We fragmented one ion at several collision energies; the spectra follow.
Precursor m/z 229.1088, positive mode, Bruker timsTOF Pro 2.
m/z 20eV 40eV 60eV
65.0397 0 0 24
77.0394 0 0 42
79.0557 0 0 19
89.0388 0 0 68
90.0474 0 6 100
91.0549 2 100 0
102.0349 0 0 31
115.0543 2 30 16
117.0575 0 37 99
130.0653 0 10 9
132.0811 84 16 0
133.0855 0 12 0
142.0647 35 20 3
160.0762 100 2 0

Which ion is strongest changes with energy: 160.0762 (C10H10NO+) at the low end, 90.0474 (C7H6+) at the high end.
ADDUCT	[M+H-NH3]+
FRAGMENTS	160.0762 C10H10NO+, 142.0647 C10H8N+, 132.0811 C9H10N+, 117.0575 C8H7N+, 102.0349 C7H4N+, 91.0549 C7H7+, 90.0474 C7H6+, 89.0388 C7H5+
FORMULA	C12H15N5O
SMILES	N(C(=O)C(C)n1cncn1)c1cccc(CN)c1
NAME	N-[3-(aminomethyl)phenyl]-2-(1H-1,2,4-triazol-1-yl)propanamide
